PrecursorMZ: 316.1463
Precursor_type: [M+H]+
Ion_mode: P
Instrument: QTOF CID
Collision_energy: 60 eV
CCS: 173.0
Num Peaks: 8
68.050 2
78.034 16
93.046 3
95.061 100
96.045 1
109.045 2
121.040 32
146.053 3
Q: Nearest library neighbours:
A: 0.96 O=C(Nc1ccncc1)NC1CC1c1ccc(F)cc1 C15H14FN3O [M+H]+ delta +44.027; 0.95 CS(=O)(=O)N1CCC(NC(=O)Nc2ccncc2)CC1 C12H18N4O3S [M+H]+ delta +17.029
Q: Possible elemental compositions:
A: C11H26ClN3O3S (+2.2 ppm), C17H18FN3O2 (+2.3 ppm), C12H24F2NO4P (-6.6 ppm), C10H15F2N9O (+7.2 ppm), C12H21N5O3S (+8.0 ppm); 34 CHNOPSFCl formulas within 10 ppm
Q: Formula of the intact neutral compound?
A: C17H18FN3O2
Q: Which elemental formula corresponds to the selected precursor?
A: C17H19FN3O2+
Q: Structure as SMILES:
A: O=C(NCC1CCOC1c1ccc(F)cc1)Nc1ccncc1
